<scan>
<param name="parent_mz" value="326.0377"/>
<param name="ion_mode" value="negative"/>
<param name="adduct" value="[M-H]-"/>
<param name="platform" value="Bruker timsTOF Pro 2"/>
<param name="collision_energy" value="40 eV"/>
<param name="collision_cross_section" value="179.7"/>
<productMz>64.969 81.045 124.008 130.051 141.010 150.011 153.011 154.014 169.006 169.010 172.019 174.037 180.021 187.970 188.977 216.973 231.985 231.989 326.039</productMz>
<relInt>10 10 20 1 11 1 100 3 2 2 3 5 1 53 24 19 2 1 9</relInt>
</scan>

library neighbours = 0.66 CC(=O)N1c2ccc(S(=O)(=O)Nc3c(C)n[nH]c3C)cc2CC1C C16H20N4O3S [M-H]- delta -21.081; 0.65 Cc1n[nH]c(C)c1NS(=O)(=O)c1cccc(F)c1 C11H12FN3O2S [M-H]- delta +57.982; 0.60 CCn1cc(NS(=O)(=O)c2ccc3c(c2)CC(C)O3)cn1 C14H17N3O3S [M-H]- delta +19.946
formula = C13H14ClN3O3S
precursor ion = C13H13ClN3O3S-
fragments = 216.973 C8H6ClO3S-; 153.011 C8H6ClO-; 81.045 C4H5N2-; 64.969 HO2S-
groups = sulfonamide, benzene ring, pyrazole, aryl chloride
smiles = Cn1nccc1CNS(=O)(=O)c1cc(Cl)cc2c1OCC2
